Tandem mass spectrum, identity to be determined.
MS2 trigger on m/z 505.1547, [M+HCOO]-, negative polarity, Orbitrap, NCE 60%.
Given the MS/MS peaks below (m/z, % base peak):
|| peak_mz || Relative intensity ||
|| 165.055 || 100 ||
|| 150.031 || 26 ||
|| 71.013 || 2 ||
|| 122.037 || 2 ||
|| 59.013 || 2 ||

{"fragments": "165.055 C9H9O3-, 150.031 C8H6O3-", "diagnostic_ions": "59.013 = acetate or sugar cross-ring ion", "formula": "C20H28O12", "rdbe": "7", "class": "Organooxygen compounds", "groups": "ketone, alcohol, methoxy, glycoside, benzene ring", "smiles": "COc1ccc(C(C)=O)c(OC2OC(COC3OCC(O)C(O)C3O)C(O)C(O)C2O)c1", "name": "Paeonolide"}
